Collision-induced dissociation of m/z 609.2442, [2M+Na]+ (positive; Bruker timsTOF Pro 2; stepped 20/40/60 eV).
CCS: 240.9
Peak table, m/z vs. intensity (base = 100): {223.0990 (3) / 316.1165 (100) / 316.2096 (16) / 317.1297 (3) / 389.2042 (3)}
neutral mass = 293.1277
formula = C16H15N5O
smiles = O=C(c1cn[nH]c1)N1CCC(c2ccc3cccnc3n2)C1
name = 2-[1-(1H-pyrazole-4-carbonyl)pyrrolidin-3-yl]-1,8-naphthyridine
